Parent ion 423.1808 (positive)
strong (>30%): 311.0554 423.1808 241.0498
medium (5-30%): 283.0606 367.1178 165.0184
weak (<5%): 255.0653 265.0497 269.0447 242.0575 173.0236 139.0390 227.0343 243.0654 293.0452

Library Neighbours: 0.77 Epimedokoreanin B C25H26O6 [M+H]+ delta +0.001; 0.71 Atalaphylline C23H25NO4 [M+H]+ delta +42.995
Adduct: [M+H]+
Neutral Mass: 422.1729
Candidate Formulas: C23H26ClF3N2 (-0.3 ppm), C19H32Cl2N2O4 (-0.9 ppm), C25H26O6 (+1.4 ppm); 89 CHNOPSFCl formulas within 5 ppm
Formula: C25H26O6
Fragments: 367.1178 C21H19O6+; 311.0554 C17H11O6+; 283.0606 C16H11O5+; 269.0447 C15H9O5+; 265.0497 C16H9O4+; 255.0653 C15H11O4+; 242.0575 C14H10O4+; 241.0498 C14H9O4+
Class: Flavonoids / Flavones
Np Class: Shikimates and Phenylpropanoids > Flavonoids
Groups: phenol; benzene ring; prenyl
Name: Mulberrin
Smiles: CC(C)=CCc1c(-c2ccc(O)cc2O)oc2c(CC=C(C)C)c(O)cc(O)c2c1=O
Reported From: Morus alba, Artocarpus heterophyllus and 8 more
Instrument: Orbitrap ID-X
Collision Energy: stepped or merged NCE 20/30/60
